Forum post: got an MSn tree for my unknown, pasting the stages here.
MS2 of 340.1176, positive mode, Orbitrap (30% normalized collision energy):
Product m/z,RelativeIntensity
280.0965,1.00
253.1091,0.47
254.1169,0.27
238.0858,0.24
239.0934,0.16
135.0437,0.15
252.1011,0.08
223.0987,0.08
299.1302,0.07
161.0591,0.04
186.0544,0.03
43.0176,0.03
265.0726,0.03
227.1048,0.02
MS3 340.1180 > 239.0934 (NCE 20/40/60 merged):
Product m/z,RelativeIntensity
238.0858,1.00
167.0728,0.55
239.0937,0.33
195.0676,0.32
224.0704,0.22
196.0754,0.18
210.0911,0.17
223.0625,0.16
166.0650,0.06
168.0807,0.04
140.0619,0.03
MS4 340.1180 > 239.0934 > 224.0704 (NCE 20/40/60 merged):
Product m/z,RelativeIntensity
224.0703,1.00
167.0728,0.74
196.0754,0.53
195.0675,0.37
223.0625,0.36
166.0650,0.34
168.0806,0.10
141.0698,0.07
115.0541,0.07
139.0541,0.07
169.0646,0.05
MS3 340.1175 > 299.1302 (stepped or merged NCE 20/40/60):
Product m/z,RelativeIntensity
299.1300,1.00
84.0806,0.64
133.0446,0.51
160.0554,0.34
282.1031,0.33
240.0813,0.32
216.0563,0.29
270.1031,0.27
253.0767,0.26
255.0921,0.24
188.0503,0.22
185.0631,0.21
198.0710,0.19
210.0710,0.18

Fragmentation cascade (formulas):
C19H18NO5+ -(C4H5O3)-> C15H13NO2+ -(CH3)-> C14H10NO2+
Question: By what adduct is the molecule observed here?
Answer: [M+H]+
Question: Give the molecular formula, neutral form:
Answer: C19H17NO5
Question: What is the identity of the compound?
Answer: mofezolac
Question: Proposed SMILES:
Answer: COc1ccc(-c2noc(CC(=O)O)c2-c2ccc(OC)cc2)cc1
